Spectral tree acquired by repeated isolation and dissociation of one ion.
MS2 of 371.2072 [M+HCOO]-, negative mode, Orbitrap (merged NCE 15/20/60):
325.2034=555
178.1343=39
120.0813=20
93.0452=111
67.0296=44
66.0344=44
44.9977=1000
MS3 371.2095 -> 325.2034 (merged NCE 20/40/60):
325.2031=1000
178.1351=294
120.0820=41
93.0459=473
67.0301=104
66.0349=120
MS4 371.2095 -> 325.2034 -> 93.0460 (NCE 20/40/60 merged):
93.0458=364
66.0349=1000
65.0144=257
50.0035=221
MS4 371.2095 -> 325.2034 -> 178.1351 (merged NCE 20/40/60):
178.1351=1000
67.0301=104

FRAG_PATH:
C20H27N4O3- -(CH2O2)-> C19H25N4O- -(C14H20N2O)-> C5H5N2-
C20H27N4O3- -(CH2O2)-> C19H25N4O- -(C9H9NO)-> C10H16N3-
formula: C19H26N4O
smiles: Cc1cccc(C)c1NC(=O)c1cnn(CCN2CCCCC2)c1
